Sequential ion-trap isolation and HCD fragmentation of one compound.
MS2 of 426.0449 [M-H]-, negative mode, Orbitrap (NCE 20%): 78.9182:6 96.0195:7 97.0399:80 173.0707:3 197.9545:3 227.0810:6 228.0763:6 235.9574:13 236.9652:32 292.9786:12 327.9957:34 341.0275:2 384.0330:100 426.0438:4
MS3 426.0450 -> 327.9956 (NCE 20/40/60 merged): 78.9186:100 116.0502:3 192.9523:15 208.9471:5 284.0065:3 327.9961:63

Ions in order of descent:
C20H17BrN3O3- -(C4H6N2O)-> C16H11BrNO2-
FORMULA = C20H18BrN3O3
SMILES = Cc1cc(NC(=O)C(Cc2ccccc2)NC(=O)c2cccc(Br)c2)no1
